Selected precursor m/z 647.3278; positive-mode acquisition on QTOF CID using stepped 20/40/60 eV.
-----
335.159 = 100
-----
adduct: [2M+Na]+
formula: C15H24N2O5
fragments: 335.159 C15H24N2NaO5+
